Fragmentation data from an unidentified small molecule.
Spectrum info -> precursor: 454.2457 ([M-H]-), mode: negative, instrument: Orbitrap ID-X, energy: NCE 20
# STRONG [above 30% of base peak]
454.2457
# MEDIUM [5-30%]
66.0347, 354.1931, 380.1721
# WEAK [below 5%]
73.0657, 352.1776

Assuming [M-H]-, subtracting the adduct gives 454.2457 + 1.0073 = 455.2530 Da for the neutral.
Mass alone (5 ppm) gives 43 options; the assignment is C24H33N5O4, error -0.6 ppm, RDBE 11.
Fragment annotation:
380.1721 C20H22N5O3-, loss of C4H10O
354.1931 C19H24N5O2-, loss of a Boc group, as isobutene + CO2 (C5H8O2)
352.1776 C19H22N5O2-, loss of C5H10O2
66.0347 C4H4N-, loss of C20H28N4O4
Bond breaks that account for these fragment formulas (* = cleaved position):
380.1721 *C(=O)N1CC(N2CCN(c3cc(C)nn3-c3ccccc3)CC2)CC1C(=O)O
354.1931 *N1CC(N2CCN(c3cc(C)nn3-c3ccccc3)CC2)CC1C(=O)O
352.1776 *N1CC(N2CCN(c3cc(C)nn3-c3ccccc3)CC2)CC1C(=O)O
Taken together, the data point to Cc1cc(N2CCN(C3CC(C(=O)O)N(C(=O)OC(C)(C)C)C3)CC2)n(-c2ccccc2)n1 (C24H33N5O4).
